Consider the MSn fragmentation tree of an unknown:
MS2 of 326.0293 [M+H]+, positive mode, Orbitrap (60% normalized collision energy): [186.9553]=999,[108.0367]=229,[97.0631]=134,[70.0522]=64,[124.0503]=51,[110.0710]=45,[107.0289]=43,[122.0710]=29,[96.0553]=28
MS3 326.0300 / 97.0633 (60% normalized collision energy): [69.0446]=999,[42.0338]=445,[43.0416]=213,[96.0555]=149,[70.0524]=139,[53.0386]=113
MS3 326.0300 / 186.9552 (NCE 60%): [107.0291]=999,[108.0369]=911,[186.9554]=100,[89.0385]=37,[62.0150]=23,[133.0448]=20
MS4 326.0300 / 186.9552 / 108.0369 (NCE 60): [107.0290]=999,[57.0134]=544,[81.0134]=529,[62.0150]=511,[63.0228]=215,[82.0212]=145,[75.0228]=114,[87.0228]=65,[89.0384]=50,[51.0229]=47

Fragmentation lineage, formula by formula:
C13H14BrFN3O+, minus C9H7BrFO gives C4H7N3+
C13H14BrFN3O+, minus C6H9N3O gives C7H5BrF+, minus Br gives C7H5F+
{"formula": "C13H13BrFN3O", "smiles": "CC(=O)N(Cc1cc(F)ccc1Br)c1cnn(C)c1"}
